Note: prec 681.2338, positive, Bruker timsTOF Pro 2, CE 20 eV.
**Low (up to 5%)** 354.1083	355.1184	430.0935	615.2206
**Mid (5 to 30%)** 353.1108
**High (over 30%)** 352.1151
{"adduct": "[2M+Na]+", "neutral_mass": "329.1209", "formula": "C14H20FN3O3S"}
